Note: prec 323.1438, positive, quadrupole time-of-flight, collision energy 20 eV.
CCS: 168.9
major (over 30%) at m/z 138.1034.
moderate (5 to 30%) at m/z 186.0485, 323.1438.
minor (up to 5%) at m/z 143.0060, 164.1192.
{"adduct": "[M+H]+", "formula": "C16H20ClFN4", "smiles": "CC(NCc1c(F)cccc1Cl)c1nnc2n1CCCCC2"}
